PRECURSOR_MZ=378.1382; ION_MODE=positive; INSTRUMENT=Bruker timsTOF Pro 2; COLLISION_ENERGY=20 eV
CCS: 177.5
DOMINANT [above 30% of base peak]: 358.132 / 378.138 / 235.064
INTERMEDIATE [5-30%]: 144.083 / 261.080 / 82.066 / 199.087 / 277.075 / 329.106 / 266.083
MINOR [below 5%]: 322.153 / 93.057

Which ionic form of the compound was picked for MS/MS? [M+H]+. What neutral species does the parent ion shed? FH (hydrogen fluoride) to 358.132. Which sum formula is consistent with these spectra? C19H21ClFN3O2. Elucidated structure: O=C(CC1CCNCC1F)Nc1ccc(OCc2cccnc2)c(Cl)c1.
